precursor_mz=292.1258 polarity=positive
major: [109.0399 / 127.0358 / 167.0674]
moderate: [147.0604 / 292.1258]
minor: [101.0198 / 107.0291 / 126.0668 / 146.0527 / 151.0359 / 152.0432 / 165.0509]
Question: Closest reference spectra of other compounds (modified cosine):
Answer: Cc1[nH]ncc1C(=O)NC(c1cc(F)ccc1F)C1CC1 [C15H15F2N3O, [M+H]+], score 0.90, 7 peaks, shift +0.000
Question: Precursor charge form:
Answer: [M+H]+
Question: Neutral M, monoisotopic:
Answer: 291.1183
Question: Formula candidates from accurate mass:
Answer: C15H15F2N3O (+0.7 ppm), C12H16F3N3O2 (-3.2 ppm), C12H22ClN3OS (+4.5 ppm), C9H20ClF2N3O3 (+8.2 ppm); 25 CHNOPSFCl formulas within 10 ppm
Question: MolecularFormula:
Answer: C15H15F2N3O
Question: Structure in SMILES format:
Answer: C1(C(NC(=O)c2cnn(C)c2)c2cc(F)ccc2F)CC1
Question: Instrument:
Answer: Bruker timsTOF Pro 2
Question: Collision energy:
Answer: stepped 20/40/60 eV
Question: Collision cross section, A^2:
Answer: 164.7
